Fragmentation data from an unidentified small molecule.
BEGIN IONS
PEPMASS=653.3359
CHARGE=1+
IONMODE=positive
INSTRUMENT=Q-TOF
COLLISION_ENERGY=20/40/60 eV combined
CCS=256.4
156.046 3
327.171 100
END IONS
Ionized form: [2M+H]+
Monoisotopic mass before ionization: 326.1630
Precursor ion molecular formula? C38H45N4O6+
Fragment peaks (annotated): 327.171 C19H23N2O3+
What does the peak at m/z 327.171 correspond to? C19H23N2O3+
Suggest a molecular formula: C19H22N2O3
Unsaturation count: 10
Substructure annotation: carboxylic acid; amide; benzene ring; pyridine; piperidine
Any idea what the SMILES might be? c1cc(C(=O)N2CCCC(C(C)(C)C(=O)O)C2)c2ccncc2c1
